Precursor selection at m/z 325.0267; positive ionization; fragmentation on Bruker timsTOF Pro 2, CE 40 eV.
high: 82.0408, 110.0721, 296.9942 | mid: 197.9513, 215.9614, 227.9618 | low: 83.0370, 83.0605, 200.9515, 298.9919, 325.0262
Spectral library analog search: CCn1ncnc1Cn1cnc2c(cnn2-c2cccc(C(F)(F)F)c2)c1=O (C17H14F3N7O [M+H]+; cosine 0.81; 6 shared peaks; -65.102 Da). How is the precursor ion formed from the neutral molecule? [M+H]+. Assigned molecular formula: C13H10Cl2N4O2. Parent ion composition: C13H11Cl2N4O2+. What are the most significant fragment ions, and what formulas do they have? 296.9942 C11H7Cl2N4O2+, 110.0721 C5H8N3+, 82.0408 C3H4N3+. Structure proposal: CCn1ncnc1CN1C(=O)c2cc(Cl)c(Cl)cc2C1=O.
